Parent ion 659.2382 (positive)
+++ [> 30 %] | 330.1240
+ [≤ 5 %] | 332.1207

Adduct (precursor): [2M+H]+
Chemical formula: C15H16ClN7
Determine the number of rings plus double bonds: 11
MS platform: Bruker timsTOF Pro 2
Collision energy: 40 eV
CCS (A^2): 234.1
